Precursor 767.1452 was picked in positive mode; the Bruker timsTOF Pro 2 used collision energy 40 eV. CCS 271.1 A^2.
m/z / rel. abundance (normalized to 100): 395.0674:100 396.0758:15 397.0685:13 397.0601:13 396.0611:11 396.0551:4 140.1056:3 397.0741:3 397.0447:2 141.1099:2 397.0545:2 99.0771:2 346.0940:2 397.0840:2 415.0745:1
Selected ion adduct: [2M+Na]+
Monoisotopic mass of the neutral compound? 372.0789
Chemical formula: C18H14ClFN4O2
Rings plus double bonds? 13
SMILES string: n1(-c2cccc(Cl)c2)ncc(C(=O)Nc2ccc(C(N)=O)cc2F)c1C
